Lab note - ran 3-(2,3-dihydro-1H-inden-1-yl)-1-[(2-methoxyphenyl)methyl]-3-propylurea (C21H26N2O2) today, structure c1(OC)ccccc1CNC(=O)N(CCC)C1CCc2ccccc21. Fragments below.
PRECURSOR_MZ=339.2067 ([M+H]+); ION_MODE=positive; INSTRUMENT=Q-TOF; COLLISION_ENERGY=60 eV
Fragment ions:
big peaks, 30-100% | 91.055 [C7H7+] 115.055 [C9H7+] 117.071 [C9H9+]
mid-size peaks, 5-30% | 121.066 [C8H9O+]
small peaks, 0-5% | 65.039 [C5H5+] 93.071 [C7H9+]
Collision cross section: 178.7
